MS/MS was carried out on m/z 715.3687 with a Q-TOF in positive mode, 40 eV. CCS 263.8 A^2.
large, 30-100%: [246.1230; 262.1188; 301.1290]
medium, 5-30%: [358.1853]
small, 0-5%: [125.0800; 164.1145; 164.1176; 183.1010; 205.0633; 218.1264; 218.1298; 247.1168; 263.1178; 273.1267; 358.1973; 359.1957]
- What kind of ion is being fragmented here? [2M+H]+
- Give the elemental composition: C18H23N5O3
- Annotated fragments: 301.1290 C15H17N4O3+, 262.1188 C13H16N3O3+, 246.1230 C13H16N3O2+, 164.1176 C9H14N3+
- Structural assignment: Cc1cc(CNC(=O)C2CC(=O)N(C3CC3)C2c2cnn(C)c2C)on1
